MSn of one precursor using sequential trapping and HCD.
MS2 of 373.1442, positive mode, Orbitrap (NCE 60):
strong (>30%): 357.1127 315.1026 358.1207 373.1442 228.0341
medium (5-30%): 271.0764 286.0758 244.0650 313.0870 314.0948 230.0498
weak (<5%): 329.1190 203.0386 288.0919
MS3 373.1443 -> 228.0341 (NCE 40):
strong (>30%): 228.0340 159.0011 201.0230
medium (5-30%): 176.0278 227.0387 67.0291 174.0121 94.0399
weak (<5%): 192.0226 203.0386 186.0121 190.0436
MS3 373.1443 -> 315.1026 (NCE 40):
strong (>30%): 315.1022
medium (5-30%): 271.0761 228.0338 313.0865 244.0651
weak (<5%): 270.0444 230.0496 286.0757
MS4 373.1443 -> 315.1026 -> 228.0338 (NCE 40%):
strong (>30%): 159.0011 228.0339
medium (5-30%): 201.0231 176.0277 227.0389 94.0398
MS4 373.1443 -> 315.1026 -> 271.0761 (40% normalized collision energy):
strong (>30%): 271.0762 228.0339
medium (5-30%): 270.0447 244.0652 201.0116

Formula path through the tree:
C17H21N6O2S+ -(C7H15NO2)-> C10H6N5S+
C17H21N6O2S+ -(C3H6O)-> C14H15N6OS+ -(C4H9NO)-> C10H6N5S+
C17H21N6O2S+ -(C3H6O)-> C14H15N6OS+ -(C2H4O)-> C12H11N6S+
How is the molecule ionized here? [M+H]+
From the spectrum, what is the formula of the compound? C17H20N6O2S
Any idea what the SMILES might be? c1(N)ncc(-c2nc(N3CCOCC3)c3sc(C(C)(C)O)cc3n2)cn1
